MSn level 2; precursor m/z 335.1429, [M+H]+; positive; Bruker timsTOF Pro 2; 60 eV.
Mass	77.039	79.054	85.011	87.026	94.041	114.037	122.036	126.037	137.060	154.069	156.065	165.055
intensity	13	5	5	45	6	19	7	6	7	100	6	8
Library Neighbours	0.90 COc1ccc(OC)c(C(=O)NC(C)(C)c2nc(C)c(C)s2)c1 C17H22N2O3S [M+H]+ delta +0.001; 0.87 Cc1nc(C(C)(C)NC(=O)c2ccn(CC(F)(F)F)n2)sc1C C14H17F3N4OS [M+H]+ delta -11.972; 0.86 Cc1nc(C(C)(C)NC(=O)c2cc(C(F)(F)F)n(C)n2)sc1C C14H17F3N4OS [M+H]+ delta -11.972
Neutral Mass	334.1351
Candidate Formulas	C17H22N2O3S (+1.5 ppm), C17H22F4S (-6.6 ppm), C13H18N8OS (+9.6 ppm); 61 CHNOPSFCl formulas within 10 ppm
Formula	C17H22N2O3S
Fragments	154.069 C8H12NS+, 114.037 C5H8NS+, 77.039 C6H5+
Smiles	COc1ccc(C(=O)NC(C)(C)c2nc(C)c(C)s2)cc1OC
